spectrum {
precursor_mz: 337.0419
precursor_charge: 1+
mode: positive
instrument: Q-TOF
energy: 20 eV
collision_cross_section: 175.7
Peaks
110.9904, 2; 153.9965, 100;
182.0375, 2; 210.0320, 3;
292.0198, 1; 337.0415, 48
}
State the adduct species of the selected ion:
[M+H]+
If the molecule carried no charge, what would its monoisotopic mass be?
336.0335
Candidate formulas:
C11H14FN2O5PS (+0.3 ppm), C15H13ClN2O3S (+3.2 ppm), C14H13N2O4PS (+3.7 ppm), C10H15F3O5S2 (+9.9 ppm); 122 CHNOPSFCl formulas within 10 ppm
Composition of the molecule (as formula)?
C15H13ClN2O3S
Loss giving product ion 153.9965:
C9H10ClNO
Unsaturation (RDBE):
10
Proposed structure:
CC1CN(C(=O)c2ccc(C(N)=O)s2)c2cccc(Cl)c2O1
